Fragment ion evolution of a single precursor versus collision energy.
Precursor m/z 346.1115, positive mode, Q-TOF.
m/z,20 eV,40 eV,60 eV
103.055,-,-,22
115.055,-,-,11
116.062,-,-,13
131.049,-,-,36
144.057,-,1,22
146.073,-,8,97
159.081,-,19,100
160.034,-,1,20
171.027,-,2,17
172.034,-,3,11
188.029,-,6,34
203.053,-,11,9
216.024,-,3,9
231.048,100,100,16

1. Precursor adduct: [M+H]+
2. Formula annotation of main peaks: 231.048 C13H11O2S+, 203.053 C12H11OS+, 188.029 C11H8OS+, 172.034 C11H8S+, 171.027 C11H7S+, 160.034 C10H8S+
3. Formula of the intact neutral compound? C18H19NO4S
4. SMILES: O(C)c1ccc(-c2cc(C(=O)N3CCCC3C(=O)O)sc2C)cc1
